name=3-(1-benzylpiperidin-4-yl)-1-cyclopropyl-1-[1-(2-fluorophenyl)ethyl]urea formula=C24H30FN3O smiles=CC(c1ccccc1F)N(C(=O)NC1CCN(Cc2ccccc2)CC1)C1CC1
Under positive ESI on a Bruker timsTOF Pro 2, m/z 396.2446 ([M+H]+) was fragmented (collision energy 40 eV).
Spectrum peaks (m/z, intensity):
77.039 [0.03] [C6H5+]
91.055 [0.37] [C7H7+]
103.055 [0.16] [C8H7+]
123.061 [1.00] [C8H8F+]
174.128 [0.19] [C12H16N+]
191.156 [0.02]
217.134 [0.34] [C13H17N2O+]
CCS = 193.6
